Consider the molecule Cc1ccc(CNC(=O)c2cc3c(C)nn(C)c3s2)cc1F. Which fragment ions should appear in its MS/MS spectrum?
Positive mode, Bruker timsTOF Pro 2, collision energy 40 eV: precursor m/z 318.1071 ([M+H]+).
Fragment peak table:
123.061 : 100
136.023 : 11
153.049 : 9
112.022 : 9
179.028 : 9
103.055 : 8
151.033 : 7
77.039 : 5
152.041 : 5
138.025 : 5
120.069 : 4
119.061 : 3
124.023 : 3
164.017 : 3
137.021 : 3
110.007 : 2
138.072 : 2
318.109 : 2
194.038 : 2
181.043 : 2
Collision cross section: 184.3
